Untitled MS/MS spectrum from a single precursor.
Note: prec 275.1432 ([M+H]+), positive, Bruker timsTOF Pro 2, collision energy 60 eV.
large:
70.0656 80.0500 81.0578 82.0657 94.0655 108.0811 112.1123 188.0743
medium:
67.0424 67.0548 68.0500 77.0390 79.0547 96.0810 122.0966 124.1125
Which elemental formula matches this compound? C12H22N2O3S
Tentative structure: CC(C)N1CCCC(N2CCS(=O)(=O)CC2)C1=O
